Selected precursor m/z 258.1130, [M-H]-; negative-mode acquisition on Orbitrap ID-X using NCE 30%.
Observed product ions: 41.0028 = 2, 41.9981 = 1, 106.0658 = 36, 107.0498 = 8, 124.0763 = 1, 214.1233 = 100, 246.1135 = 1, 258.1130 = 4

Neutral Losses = CO2 (carbon dioxide) to 214.1233
Formula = C15H17NO3
Smiles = Cc1ccc(NC(=O)C2C3CCCC32)cc1C(=O)O
